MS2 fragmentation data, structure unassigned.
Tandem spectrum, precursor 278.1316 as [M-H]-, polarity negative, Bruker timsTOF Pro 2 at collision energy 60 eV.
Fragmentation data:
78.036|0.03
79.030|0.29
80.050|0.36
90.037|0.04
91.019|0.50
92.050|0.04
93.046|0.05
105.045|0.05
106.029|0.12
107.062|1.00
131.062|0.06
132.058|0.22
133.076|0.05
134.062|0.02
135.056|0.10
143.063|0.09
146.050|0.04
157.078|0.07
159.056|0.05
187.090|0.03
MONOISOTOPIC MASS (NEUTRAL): 279.1383
Annotated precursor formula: C14H17FN3O2-
Main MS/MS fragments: 159.056 C9H7N2O-, 135.056 C7H7N2O-, 133.076 C8H9N2-, 107.062 C6H7N2-, 106.029 C6H4NO-, 91.019 C6H3O-, 80.050 C5H6N-, 79.030 C4H3N2-
Annotation, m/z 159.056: C9H7N2O-
What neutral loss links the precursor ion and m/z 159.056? C5H10FNO
Anyone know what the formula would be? C14H18FN3O2
Number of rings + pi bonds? 7
Substructures: amide, pyrazole
Top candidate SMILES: C1(F)=CCCN(C(=O)c2n[nH]c3c2CC(C)OC3C)C1
